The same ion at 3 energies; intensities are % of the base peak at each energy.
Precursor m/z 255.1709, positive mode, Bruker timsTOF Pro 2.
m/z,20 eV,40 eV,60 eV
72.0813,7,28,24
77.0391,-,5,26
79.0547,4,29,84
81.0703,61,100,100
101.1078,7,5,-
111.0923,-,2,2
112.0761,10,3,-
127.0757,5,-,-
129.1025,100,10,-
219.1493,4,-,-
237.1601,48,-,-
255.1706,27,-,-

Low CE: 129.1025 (C6H13N2O+) most intense. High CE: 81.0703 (C6H9+) most intense.
Adduct: [M+H]+
What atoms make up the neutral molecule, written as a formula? C13H22N2O3
Enter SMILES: CC1(C)CNC(=O)C1NC(=O)C1CCC(O)CC1
